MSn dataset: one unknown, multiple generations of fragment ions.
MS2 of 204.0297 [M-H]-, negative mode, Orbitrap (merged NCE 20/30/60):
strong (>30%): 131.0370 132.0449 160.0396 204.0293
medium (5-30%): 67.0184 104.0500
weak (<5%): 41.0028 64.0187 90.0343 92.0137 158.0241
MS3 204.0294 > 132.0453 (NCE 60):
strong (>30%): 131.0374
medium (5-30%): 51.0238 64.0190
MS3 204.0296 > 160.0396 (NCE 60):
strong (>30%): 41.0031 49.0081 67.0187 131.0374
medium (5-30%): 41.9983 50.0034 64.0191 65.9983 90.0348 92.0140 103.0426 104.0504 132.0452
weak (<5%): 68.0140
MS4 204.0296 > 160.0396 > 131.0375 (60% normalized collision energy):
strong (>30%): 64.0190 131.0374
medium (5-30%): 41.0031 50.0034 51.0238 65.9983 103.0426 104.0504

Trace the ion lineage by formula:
C10H6NO4- -(C2O3)-> C8H6NO-
C10H6NO4- -(CO2)-> C9H6NO2- -(CHO)-> C8H5NO-
Q: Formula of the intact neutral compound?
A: C10H7NO4
Q: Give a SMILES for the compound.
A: O=C(O)c1ccc(-c2ccco2)[nH]c1=O
